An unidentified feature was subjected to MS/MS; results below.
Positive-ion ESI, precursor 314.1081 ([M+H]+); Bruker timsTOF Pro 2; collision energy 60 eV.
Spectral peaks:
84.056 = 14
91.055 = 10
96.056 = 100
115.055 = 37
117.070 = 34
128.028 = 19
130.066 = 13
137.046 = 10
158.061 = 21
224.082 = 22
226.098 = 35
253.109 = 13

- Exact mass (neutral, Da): 313.0997
- Determine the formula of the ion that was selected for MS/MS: C15H16N5OS+
- Can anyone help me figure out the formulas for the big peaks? 128.028 C4H6N3S+, 96.056 C4H6N3+, 84.056 C3H6N3+
- Which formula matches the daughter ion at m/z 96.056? C4H6N3+
- What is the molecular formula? C15H15N5OS
- Canonical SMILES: Cc1c(-c2ccccc2)[nH]c(SCc2ncnn2C)nc1=O
